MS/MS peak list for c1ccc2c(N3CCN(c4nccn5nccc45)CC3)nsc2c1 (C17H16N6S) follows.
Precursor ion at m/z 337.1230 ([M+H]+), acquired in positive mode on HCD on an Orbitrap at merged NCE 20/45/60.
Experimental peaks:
strong (>30%): 161.082 [C8H9N4+] 337.123 [C17H17N6S+]
medium (5-30%): 134.071 136.021 [C7H6NS+] 177.048 [C9H9N2S+] 187.098 [C10H11N4+]
weak (<5%): 107.060 109.010 132.055 [C7H6N3+] 150.037 203.064 [C11H11N2S+]
